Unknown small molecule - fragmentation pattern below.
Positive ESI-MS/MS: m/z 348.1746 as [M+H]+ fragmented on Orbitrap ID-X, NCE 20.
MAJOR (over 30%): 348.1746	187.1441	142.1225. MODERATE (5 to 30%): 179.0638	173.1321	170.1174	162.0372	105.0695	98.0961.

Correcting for [M+H]+, the parent compound comes out at 348.1746 - 1.0073 = 347.1673 Da.
Even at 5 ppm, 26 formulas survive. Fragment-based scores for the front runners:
C15H26FN3O3S -1.6 ppm, 96%
C18H25N3O2S +1.7 ppm, 100%
C10H21N9O5 +2.2 ppm, 97%
The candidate C18H25N3O2S wins on explained fragment intensity; error +1.7 ppm, RDBE 8.
How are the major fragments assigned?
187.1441 C9H19N2O2+, loss of C9H7NS
179.0638 C9H11N2S+, loss of C9H15NO2
170.1174 C9H16NO2+, loss of C9H10N2S
162.0372 C9H8NS+, loss of C9H18N2O2
142.1225 C8H16NO+, loss of C10H10N2OS
105.0695 C8H9+, loss of C10H17N3O2S
98.0961 C6H12N+, loss of C12H14N2O2S
Formula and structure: C18H25N3O2S; O=C(CN1CCCCC1CCO)NCCc1nc2ccccc2s1
